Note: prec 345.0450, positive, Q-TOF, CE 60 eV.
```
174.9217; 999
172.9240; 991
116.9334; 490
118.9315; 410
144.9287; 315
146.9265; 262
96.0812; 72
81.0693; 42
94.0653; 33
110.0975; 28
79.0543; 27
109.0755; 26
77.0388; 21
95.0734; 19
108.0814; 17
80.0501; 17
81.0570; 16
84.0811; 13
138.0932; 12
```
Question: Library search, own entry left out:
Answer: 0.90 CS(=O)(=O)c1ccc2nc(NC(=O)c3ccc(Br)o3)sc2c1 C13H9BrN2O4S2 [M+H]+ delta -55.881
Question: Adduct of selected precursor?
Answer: [M+H]+
Question: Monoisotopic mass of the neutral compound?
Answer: 344.0372
Question: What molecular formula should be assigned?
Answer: C13H17BrN2O4
Question: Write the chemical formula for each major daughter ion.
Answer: 172.9240 C5H2BrO2+; 144.9287 C4H2BrO+; 116.9334 C3H2Br+; 96.0812 C6H10N+; 81.0693 C6H9+
Question: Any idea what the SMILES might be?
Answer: CNC(=O)CC1(O)CCCN(C(=O)c2coc(Br)c2)C1
Question: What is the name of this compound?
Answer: 2-[1-(5-bromofuran-3-carbonyl)-3-hydroxypiperidin-3-yl]-N-methylacetamide
